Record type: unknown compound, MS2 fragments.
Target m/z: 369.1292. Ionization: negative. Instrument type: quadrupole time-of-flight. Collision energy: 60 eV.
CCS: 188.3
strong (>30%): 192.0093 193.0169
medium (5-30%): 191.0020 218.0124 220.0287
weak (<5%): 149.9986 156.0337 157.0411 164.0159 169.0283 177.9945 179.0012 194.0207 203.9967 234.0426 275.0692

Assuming [M-H]-, subtracting the adduct gives 369.1292 + 1.0073 = 370.1365 Da for the neutral.
formula_candidates=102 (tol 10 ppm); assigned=C17H21ClF2N4O; error=-1.9 ppm; rdbe=8
Diagnostic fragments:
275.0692 C13H12ClN4O-, loss of C4H8F2
220.0287 C10H7ClN3O-, loss of C7H13F2N
218.0124 C10H5ClN3O-, loss of C7H15F2N
193.0169 C9H6ClN2O-, loss of C8H14F2N2
192.0093 C9H5ClN2O-, loss of C8H15F2N2
191.0020 C9H4ClN2O-, loss of C8H16F2N2
177.9945 C8H3ClN2O-, loss of C9H17F2N2
149.9986 C7H3ClN2-, loss of C10H17F2N2O
Cleaved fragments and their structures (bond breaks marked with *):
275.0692 *C1CN(Cc2nc3ccc(Cl)cc3c(=O)[nH]2)CCN1*
193.0169 *Cc1nc2ccc(Cl)cc2c(=O)[nH]1
192.0093 *Cc1nc2ccc(Cl)cc2c(=O)[nH]1
191.0020 *Cc1nc2ccc(Cl)cc2c(=O)[nH]1
Our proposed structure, CCC1CN(Cc2nc3ccc(Cl)cc3c(=O)[nH]2)CCN1CC(F)F, matches the formula C17H21ClF2N4O.
